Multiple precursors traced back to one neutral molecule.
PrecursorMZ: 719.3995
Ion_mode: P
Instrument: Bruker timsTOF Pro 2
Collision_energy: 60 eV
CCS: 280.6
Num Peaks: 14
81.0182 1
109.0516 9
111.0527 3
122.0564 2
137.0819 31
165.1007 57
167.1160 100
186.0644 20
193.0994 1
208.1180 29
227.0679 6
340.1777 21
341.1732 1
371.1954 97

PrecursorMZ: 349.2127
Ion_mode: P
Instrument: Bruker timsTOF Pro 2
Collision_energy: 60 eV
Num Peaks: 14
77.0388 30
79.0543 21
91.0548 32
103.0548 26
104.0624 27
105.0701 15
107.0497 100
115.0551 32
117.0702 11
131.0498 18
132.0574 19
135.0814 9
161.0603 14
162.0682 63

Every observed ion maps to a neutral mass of 348.2051 from 719.3995 as [2M+Na]+; 348.2054 from 349.2127 as [M+H]+.
Q: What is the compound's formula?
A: C19H28N2O4
Q: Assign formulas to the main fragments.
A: from the [2M+Na]+ precursor, 227.0679 C12H12NaO3+, 167.1160 C7H16N2NaO+, 165.1007 C7H14N2NaO+
Q: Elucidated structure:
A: C(Oc1ccc(C=CC)cc1OC)C(=O)N(C)CC(=O)NC(C)(C)C
